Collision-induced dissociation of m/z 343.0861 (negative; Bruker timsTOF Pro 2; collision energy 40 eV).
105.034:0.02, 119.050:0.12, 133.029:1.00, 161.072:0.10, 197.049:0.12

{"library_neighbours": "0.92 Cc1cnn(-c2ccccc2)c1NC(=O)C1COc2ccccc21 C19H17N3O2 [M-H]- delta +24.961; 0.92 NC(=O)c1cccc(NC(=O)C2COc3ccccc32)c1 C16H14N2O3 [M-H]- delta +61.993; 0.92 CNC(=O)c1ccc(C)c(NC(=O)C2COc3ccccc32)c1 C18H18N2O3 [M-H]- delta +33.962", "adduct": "[M-H]-", "candidate_formulas": "C18H17ClN2O3 (+1.8 ppm), C10H22Cl2N6OS (-5.5 ppm), C10H22FN4O2PS2 (+8.1 ppm); 93 CHNOPSFCl formulas within 10 ppm", "formula": "C18H17ClN2O3", "fragments": "197.049 C9H10ClN2O-, 161.072 C9H9N2O-, 133.029 C8H5O2-, 119.050 C8H7O-", "name": "N-[2-chloro-5-(dimethylcarbamoyl)phenyl]-2,3-dihydro-1-benzofuran-3-carboxamide", "smiles": "CN(C)C(=O)c1ccc(Cl)c(NC(=O)C2COc3ccccc32)c1"}
